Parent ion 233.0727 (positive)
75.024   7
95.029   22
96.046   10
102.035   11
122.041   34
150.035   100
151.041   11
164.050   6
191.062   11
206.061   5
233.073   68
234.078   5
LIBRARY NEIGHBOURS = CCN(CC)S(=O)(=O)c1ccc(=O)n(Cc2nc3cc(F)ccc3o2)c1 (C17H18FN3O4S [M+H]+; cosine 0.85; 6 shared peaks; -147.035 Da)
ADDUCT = [M+H-H2O]+
CANDIDATE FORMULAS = C12H11FN2O3 (+2.5 ppm), C8H15F4O2P (+5.6 ppm), C6H13F3N2O5 (-6.7 ppm); 24 CHNOPSFCl formulas within 10 ppm
FORMULA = C12H11FN2O3
FRAGMENTS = 191.062 C10H8FN2O+; 150.035 C8H5FNO+; 122.041 C7H5FN+; 95.029 C6H4F+
SMILES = c1(O)ccc(F)cc1NC(=O)Cc1cc(C)on1
INSTRUMENT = Bruker timsTOF Pro 2
COLLISION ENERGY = stepped 20/40/60 eV
CCS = 145.6
